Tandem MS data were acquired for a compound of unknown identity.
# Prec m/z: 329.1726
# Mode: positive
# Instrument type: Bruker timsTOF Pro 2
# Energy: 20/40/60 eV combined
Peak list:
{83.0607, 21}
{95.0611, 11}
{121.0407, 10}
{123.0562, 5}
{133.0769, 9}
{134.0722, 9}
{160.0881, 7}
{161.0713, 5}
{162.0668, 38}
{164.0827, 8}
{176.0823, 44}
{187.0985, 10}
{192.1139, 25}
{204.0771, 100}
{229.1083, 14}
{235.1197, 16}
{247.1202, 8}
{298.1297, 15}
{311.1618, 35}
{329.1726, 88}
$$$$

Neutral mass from [M+H]+: 329.1726 - 1.0073 = 328.1653 Da.
Even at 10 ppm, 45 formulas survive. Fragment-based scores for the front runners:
C16H20N6O2 +1.7 ppm, 100%
C11H21ClN10 +4.3 ppm, 85%
C14H19F3N6 +9.1 ppm, 87%
Checked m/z 311.1618 again - fits C16H19N6O+ under C16H20N6O2, nothing fits under C14H19F3N6.
Note: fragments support C16H20N6O2 best. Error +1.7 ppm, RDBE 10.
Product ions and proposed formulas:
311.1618 C16H19N6O+, loss of water (H2O)
204.0771 C10H10N3O2+, loss of C6H11N3
192.1139 C10H14N3O+, loss of C6H7N3O
176.0823 C9H10N3O+, loss of C7H11N3O
162.0668 C8H8N3O+, loss of C8H13N3O
Formula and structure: C16H20N6O2; Cc1ccc(C(=O)NC2CCC(=O)N(C)C2c2nccn2C)nn1
